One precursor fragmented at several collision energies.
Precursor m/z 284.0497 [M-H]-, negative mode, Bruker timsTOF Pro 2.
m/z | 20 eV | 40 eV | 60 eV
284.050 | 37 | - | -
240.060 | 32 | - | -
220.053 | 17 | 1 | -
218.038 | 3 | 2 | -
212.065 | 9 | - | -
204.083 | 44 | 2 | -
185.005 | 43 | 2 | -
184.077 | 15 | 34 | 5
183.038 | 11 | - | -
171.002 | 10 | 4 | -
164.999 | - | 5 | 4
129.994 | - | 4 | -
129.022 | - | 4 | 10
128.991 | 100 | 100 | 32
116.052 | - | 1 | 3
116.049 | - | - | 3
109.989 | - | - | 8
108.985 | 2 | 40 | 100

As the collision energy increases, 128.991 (C6H3ClF-) gives way to 108.985 (C6H2Cl-) as the dominant ion.
Fragments: 240.060 C12H12ClFNO-; 220.053 C12H11ClNO-; 204.083 C12H11FNO-; 184.077 C12H10NO-; 171.002 C8H5ClFO-; 128.991 C6H3ClF-; 108.985 C6H2Cl-
Formula: C13H13ClFNO3
Name: 2-[1-(4-chloro-3-fluorophenyl)-N-(cyclopropylmethyl)formamido]acetic acid
Smiles: O=C(O)CN(CC1CC1)C(=O)c1ccc(Cl)c(F)c1
